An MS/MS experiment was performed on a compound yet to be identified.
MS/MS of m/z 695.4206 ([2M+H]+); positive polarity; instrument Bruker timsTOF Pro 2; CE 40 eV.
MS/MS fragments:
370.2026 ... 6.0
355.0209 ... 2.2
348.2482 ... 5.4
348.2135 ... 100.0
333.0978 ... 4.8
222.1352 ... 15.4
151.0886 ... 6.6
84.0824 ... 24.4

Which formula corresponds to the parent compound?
C16H25N7O2
Annotation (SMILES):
CC(NC(=O)c1cn(C2CCNCC2)nn1)c1nc(C(C)(C)C)no1
Name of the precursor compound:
N-[1-(3-tert-butyl-1,2,4-oxadiazol-5-yl)ethyl]-1-(piperidin-4-yl)-1H-1,2,3-triazole-4-carboxamide
